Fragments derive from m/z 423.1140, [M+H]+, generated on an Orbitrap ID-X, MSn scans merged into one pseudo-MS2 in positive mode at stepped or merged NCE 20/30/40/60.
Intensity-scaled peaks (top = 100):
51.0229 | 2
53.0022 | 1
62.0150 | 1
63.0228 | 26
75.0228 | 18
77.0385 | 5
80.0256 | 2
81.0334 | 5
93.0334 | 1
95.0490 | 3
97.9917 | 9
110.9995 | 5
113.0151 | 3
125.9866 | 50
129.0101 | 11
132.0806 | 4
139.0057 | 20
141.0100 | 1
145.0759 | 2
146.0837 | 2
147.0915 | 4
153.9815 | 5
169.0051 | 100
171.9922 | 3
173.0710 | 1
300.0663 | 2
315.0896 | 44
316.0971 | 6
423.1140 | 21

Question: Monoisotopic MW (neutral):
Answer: 422.1067
Question: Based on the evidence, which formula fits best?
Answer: C20H23ClN2O4S
Question: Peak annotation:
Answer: 315.0896 C17H16ClN2O2+, 169.0051 C8H6ClO2+, 75.0228 C6H3+
Question: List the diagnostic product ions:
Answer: 77.0385 = phenyl
Question: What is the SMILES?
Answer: S(=O)(=O)(CCC)N1CCCc2cc(NC(=O)c3cc(Cl)ccc3OC)ccc21
